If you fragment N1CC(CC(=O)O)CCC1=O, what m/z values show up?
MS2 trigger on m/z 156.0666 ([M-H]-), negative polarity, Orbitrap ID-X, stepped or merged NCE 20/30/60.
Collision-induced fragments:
mz,intensity,formula
156.0662,100,C7H10NO3-
112.0764,100,C6H10NO-
110.0607,26,C6H8NO-
41.9981,24,CNO-
81.0340,6,C5H5O-
93.0340,3,C6H5O-
82.0292,3,C4H4NO-
70.0293,2,C3H4NO-
